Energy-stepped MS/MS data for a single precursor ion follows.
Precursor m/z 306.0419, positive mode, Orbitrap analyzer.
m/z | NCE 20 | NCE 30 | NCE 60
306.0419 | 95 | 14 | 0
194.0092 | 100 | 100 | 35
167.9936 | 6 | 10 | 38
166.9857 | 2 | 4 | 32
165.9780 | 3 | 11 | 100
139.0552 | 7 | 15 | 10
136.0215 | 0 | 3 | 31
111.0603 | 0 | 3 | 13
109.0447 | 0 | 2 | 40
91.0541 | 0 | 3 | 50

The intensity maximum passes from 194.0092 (C9H8NS2+) at low energy to 165.9780 (C7H4NS2+) at high energy.
Adduct	[M+H]+
Formula	C15H12FNOS2
Smiles	Fc1ccccc1OCCSc1nc2ccccc2s1
